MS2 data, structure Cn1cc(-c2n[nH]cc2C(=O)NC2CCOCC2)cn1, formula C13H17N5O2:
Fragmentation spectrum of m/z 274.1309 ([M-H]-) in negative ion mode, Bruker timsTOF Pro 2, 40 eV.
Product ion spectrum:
104.037[7], 105.033[86], 106.042[88] <C5H4N3->, 120.057[36] <C6H6N3->, 131.036[20] <C6H3N4->, 132.044[36], 147.067[100] <C7H7N4->, 206.092[13].
